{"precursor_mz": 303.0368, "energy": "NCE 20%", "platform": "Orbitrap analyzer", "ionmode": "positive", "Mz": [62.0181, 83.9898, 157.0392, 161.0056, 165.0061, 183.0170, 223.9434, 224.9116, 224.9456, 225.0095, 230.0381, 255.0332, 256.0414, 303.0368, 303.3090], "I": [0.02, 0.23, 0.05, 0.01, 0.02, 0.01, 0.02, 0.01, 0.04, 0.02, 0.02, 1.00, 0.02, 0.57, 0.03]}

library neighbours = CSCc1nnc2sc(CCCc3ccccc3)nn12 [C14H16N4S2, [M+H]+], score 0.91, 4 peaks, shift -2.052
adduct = [M+H]+
candidate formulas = C13H10N4OS2 (-0.3 ppm), C12H12ClFN2O2S (+1.1 ppm), C6H7F4N6O2P (-3.0 ppm), C10H8F2N4O3S (+3.3 ppm), C16H9F2O2P (-4.3 ppm); 36 CHNOPSFCl formulas within 5 ppm
formula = C13H10N4OS2
fragments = 255.0332 C12H7N4OS+
groups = thioether, benzene ring, furan
smiles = c12nnc(CSC)n1nc(-c1cc3ccccc3o1)s2
